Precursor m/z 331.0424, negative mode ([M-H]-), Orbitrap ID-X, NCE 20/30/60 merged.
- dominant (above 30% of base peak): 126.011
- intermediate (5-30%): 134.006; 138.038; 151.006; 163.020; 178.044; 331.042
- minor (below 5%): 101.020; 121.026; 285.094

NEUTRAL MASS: 332.0499
PRECURSOR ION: C15H12ClN4OS-
FRAGMENTS: 151.006 C7H4ClN2-; 134.006 C7H4NS-; 126.011 C6H5ClN-
FORMULA: C15H13ClN4OS
RDBE: 11
GROUPS: urea, benzene ring, thiazole, aryl chloride
SMILES: O=C(NN=c1sc2ccccc2n1C)Nc1ccc(Cl)cc1
